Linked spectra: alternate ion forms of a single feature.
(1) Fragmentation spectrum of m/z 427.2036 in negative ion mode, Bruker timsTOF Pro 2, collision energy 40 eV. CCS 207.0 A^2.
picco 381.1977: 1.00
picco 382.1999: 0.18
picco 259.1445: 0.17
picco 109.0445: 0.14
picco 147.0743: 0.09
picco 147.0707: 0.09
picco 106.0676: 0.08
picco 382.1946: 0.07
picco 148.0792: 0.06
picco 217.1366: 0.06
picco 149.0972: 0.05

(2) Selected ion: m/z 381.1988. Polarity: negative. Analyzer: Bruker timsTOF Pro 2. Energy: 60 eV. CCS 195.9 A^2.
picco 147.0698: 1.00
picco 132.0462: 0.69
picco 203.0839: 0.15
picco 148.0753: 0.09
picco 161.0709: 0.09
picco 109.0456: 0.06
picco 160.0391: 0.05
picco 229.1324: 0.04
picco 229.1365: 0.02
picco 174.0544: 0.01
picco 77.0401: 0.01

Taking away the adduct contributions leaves 382.2054 from 427.2036 as [M+HCOO]-, 382.2061 from 381.1988 as [M-H]-.
- Formula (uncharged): C23H27FN2O2
- Main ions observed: from the [M-H]- precursor, 229.1324 C14H17N2O-; 203.0839 C11H11N2O2-; 161.0709 C9H9N2O-; 160.0391 C9H6NO2-; 109.0456 C7H6F-
- Identify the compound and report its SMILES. CC(=O)Nc1ccc(CC(=O)N(CCc2ccc(F)cc2)C2CCCC2)cc1
- Compound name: N-cyclopentyl-2-(4-acetamidophenyl)-N-[2-(4-fluorophenyl)ethyl]acetamide
